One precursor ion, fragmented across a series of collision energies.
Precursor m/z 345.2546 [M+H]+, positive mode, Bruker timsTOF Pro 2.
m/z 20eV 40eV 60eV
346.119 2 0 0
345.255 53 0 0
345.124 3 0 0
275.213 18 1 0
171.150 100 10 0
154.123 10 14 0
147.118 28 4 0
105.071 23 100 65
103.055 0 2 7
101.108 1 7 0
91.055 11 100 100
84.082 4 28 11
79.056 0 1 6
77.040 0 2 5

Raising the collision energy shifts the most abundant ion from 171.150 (C9H19N2O+) to 91.055 (C7H7+).
{"fragments": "275.213 C17H27N2O+, 171.150 C9H19N2O+, 154.123 C9H16NO+, 147.118 C11H15+, 91.055 C7H7+, 84.082 C5H10N+", "formula": "C21H32N2O2", "smiles": "CCC(C)C(C(=O)NC1CCN(C(=O)C(C)C)CC1)c1ccccc1"}
